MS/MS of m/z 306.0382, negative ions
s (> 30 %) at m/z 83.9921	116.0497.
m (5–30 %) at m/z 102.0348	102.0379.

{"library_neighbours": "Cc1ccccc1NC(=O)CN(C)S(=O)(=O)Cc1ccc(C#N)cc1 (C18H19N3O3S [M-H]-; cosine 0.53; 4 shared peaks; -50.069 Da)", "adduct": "[M-H]-", "candidate_formulas": "C13H13N3O2S2 (+1.8 ppm), C8H14ClF3N3O2P (-3.1 ppm), C11H10N5O4P (-5.1 ppm), C14H14NO3PS (+7.4 ppm), C13H5F4N5 (-8.6 ppm); 70 CHNOPSFCl formulas within 10 ppm", "formula": "C13H13N3O2S2", "rdbe": "9", "groups": "nitrile; sulfonamide; benzene ring; thiazole", "name": "2-cyano-N-[2-(1,3-thiazol-2-yl)propan-2-yl]benzene-1-sulfonamide", "smiles": "CC(C)(NS(=O)(=O)c1ccccc1C#N)c1nccs1", "instrument": "Bruker timsTOF Pro 2", "collision_energy": "40 eV", "ccs": "164.8"}
